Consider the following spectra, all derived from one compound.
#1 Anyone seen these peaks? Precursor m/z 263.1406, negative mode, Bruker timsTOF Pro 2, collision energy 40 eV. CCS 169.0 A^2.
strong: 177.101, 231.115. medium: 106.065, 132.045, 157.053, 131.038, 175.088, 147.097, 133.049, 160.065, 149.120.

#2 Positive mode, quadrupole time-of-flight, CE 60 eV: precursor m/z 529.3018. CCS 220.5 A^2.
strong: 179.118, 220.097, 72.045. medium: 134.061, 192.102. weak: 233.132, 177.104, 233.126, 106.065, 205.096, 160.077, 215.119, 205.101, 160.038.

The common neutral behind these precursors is 264.1479 from 263.1406 as [M-H]-; 264.1473 from 529.3018 as [2M+H]+.
Formula	C14H20N2O3
Fragments	from the [M-H]- precursor, 231.115 C13H15N2O2-; 157.053 C10H7NO-; 132.045 C8H6NO-; 131.038 C8H5NO-; 106.065 C7H8N-
Smiles	COCCC(=O)Nc1ccc(C)c(C(=O)N(C)C)c1
